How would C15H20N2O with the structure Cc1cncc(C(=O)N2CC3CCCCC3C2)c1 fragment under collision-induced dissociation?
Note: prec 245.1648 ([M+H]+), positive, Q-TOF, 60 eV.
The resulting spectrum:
# S, > 30 %
94.065; 122.061; 93.057
# M, 5–30 %
92.049; 67.054; 78.034; 65.039; 95.085; 77.039; 79.054; 81.070
# W, ≤ 5 %
91.054
